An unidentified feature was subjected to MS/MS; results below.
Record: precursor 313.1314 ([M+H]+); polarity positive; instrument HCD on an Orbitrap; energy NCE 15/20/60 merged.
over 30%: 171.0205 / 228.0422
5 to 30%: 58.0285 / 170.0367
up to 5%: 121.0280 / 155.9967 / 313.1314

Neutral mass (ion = [M+H]+): 313.1314 - 1.0073 = 312.1241 Da.
Formula: C15H21ClN2O3, +0.2 ppm, RDBE 6 (one of 18 candidates at 5 ppm).
Can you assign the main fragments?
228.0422 C10H11ClNO3+, loss of C5H11N
171.0205 C8H8ClO2+, loss of C7H14N2O
170.0367 C8H9ClNO+, loss of C7H13NO2
155.9967 C7H5ClO2+, loss of C8H17N2O
58.0285 C2H4NO+, loss of C13H18ClNO2
Interpreted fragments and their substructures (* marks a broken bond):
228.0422 *Cc1cc(Cl)c(OCC(N)=O)c(OC)c1
170.0367 *NCc1cc(Cl)c(*)c(OC)c1
155.9967 *Oc1c(Cl)cc(*)cc1OC
58.0285 *CC(N)=O
What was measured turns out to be c1c(CNC2CCCC2)cc(OC)c(OCC(N)=O)c1Cl, i.e. C15H21ClN2O3.
